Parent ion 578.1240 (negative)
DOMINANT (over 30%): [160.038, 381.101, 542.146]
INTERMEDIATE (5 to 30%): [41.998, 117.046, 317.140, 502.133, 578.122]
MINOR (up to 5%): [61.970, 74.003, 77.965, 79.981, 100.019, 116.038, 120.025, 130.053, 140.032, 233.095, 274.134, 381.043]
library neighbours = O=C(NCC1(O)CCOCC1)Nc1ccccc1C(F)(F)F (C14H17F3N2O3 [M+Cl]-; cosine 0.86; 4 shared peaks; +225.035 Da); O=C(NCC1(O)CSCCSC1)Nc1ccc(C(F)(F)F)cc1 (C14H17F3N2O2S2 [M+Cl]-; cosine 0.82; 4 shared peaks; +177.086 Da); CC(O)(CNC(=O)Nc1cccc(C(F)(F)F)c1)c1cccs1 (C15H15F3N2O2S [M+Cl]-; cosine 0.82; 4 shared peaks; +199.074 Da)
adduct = [M+Cl]-
neutral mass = 543.1552
formula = C26H24F3N5O3S
neutral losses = ClH (hydrogen chloride) to 542.146
groups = sulfonamide; urea; benzene ring; pyrazole; trifluoromethyl
name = PTUPB
smiles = C(CCc1cc(-c2ccccc2)n(-c2ccc(S(N)(=O)=O)cc2)n1)NC(=O)Nc1ccc(C(F)(F)F)cc1
instrument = Orbitrap ID-X, MSn scans merged into one pseudo-MS2
collision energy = NCE 20/30/40/60 merged
